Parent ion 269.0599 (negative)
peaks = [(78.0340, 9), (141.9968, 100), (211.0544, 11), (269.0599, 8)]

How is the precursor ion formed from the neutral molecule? [M-H]-. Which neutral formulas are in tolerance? C11H14N2O4S (-0.9 ppm), C8H12F2N2O6 (+3.1 ppm), C6H9F3N6O3 (-6.1 ppm); 38 CHNOPSFCl formulas within 10 ppm. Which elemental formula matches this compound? C11H14N2O4S. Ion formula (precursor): C11H13N2O4S-. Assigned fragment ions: 211.0544 C9H11N2O2S-; 141.9968 C5H4NO2S-; 78.0340 C5H4N-. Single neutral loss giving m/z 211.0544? C2H2O2. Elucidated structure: O=C(O)CN(C1CCC1)S(=O)(=O)c1cccnc1. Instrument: Bruker timsTOF Pro 2. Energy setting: 20 eV. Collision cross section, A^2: 167.6.
